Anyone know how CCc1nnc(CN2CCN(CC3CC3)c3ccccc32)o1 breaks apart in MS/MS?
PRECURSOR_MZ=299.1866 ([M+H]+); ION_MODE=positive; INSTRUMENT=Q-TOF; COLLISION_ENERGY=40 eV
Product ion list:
strong (>30%): 201.1389 [C13H17N2+] 186.1151 [C12H14N2+] 185.1076 [C12H13N2+] 173.1074 [C11H13N2+] 172.1011 [C11H12N2+] 171.0921 [C11H11N2+] 147.0920 [C9H11N2+] 133.0768 [C8H9N2+]
Collision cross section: 169.8
